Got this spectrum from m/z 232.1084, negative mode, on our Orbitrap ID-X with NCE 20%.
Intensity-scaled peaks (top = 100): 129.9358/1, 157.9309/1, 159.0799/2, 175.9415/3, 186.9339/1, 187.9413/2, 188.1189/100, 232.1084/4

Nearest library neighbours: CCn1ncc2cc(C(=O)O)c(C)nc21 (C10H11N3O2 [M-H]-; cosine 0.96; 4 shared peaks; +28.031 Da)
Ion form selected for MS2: [M-H]-
Molecular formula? C12H15N3O2
List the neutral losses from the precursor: CO2 (carbon dioxide) to 188.1189
What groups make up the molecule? carboxylic acid; pyridine; pyrazole
What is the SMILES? CCc1cc(C(=O)O)c2c(C)nn(CC)c2n1
